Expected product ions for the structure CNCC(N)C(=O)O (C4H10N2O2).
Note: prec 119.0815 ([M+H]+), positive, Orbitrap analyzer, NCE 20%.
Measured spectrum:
peak_list = [(44.050, 1000, "C2H6N+"), (102.055, 559, "C4H8NO2+"), (88.039, 296, "C3H6NO2+"), (76.039, 267, "C2H6NO2+"), (73.076, 186, "C3H9N2+"), (56.050, 158, "C3H6N+"), (119.082, 147, "C4H11N2O2+"), (42.034, 57, "C2H4N+")]
